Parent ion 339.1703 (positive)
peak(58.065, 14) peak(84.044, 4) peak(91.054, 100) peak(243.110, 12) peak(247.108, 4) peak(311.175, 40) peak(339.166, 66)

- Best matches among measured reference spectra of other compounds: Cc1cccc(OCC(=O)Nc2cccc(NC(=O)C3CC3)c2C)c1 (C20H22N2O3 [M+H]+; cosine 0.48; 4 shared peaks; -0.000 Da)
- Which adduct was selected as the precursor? [M+H]+
- Exact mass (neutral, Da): 338.1630
- State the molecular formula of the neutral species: C20H22N2O3
- Calculated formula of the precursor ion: C20H23N2O3+
- MS2 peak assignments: 311.175 C19H23N2O2+, 247.108 C13H15N2O3+, 91.054 C7H7+, 84.044 C4H6NO+, 58.065 C3H8N+
- Assigned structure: CCOc1ccc(N2C(=O)CC(N(C)Cc3ccccc3)C2=O)cc1
- Putative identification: 3-[benzyl(methyl)amino]-1-(4-ethoxyphenyl)pyrrolidine-2,5-dione
- Instrument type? Orbitrap ID-X
- CE: NCE 20%
